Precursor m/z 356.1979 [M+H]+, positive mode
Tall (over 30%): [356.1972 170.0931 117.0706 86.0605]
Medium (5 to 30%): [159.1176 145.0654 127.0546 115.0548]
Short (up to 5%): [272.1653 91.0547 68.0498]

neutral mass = 355.1896
candidate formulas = C14H31Cl2N5O (+0.2 ppm), C13H31ClN5O2P (+0.7 ppm), C11H27FN7O3P (+2.6 ppm), C20H25N3O3 (+2.9 ppm), C17H26F5NO (-8.0 ppm); 43 CHNOPSFCl formulas within 10 ppm
formula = C20H25N3O3
precursor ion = C20H26N3O3+
fragments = 170.0931 C7H12N3O2+, 145.0654 C10H9O+, 117.0706 C9H9+, 115.0548 C9H7+, 86.0605 C4H8NO+
rdbe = 10
smiles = Cc1noc(C2CC(O)CN2C(=O)CC=Cc2ccc(C(C)C)cc2)n1
name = 1-[(2R,4R)-4-hydroxy-2-(3-methyl-1,2,4-oxadiazol-5-yl)pyrrolidin-1-yl]-4-[4-(propan-2-yl)phenyl]but-3-en-1-one
instrument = Bruker timsTOF Pro 2
collision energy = stepped 20/40/60 eV
